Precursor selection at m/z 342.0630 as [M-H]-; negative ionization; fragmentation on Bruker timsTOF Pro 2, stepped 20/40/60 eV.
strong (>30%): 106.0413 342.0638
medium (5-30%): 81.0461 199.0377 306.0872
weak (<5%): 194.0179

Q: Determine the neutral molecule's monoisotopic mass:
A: 343.0699
Q: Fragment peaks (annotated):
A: 306.0872 C15H11F3N3O-; 194.0179 C10H6ClFN-; 106.0413 C5H4N3-; 81.0461 C4H5N2-
Q: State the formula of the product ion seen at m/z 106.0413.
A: C5H4N3-
Q: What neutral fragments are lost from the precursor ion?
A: ClH (hydrogen chloride) to 306.0872
Q: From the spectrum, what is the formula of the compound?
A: C15H13ClF3N3O
Q: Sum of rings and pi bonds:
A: 9
Q: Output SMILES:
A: Cc1[nH]ncc1C(=O)NC1(c2cc(C(F)(F)F)ccc2Cl)CC1
